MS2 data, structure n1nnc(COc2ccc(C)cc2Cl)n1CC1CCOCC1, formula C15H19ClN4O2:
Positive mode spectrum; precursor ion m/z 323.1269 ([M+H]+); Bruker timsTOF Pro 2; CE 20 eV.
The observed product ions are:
x: [323.128,225.055,182.038,155.026,99.081,81.071]
relInt: [32.3,22.5,3.9,3.2,100.0,8.0]
Ion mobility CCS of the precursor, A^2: 176.8
